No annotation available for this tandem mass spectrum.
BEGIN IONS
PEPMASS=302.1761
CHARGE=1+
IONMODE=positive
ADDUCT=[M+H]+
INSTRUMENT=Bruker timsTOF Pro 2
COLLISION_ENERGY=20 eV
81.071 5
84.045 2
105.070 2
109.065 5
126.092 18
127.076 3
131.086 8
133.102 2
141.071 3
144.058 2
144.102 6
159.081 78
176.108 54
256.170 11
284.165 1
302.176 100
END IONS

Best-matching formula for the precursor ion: C18H24NO3+
Molecular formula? C18H23NO3
Which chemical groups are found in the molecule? carboxylic acid; amide; benzene ring
Any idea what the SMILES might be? Cc1ccccc1C1CC1C(=O)NC1CCC(C(=O)O)CC1
Identify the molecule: 4-[2-(2-methylphenyl)cyclopropaneamido]cyclohexane-1-carboxylic acid
